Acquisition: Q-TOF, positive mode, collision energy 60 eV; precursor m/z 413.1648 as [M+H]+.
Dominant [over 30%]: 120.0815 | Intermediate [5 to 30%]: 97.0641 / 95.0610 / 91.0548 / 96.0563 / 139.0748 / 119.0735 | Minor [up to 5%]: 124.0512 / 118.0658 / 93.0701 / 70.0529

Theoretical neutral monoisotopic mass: 412.1569
What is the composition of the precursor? C21H25N4O3S+
Deduce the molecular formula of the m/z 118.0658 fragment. C8H8N+
Give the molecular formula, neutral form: C21H24N4O3S
Number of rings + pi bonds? 12
Which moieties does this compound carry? amide; aniline nitrogen; sulfonamide; benzene ring; pyrazole
Deduced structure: N(C(=O)CCN(c1ccc(C)cc1)S(=O)(=O)c1ccc(C)cc1)c1cnn(C)c1
